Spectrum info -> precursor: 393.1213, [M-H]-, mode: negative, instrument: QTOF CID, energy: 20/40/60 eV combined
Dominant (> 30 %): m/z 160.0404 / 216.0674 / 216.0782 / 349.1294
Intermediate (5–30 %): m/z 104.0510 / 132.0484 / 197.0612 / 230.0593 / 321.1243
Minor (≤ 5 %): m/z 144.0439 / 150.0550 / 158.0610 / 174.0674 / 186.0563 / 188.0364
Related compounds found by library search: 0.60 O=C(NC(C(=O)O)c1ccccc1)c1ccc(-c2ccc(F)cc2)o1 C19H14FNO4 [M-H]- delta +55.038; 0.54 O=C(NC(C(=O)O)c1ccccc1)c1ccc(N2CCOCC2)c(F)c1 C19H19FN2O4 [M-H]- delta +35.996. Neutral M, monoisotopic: 394.1277. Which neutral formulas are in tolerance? C20H18N4O5 (+2.2 ppm), C11H24ClFN4O8 (+4.8 ppm), C22H20FN2O2P (+10.0 ppm); 163 CHNOPSFCl formulas within 10 ppm. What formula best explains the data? C20H18N4O5. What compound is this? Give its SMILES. Cc1c(C(=O)NC(C(=O)O)c2ccccc2)nnn1-c1ccc2c(c1)OCCO2.
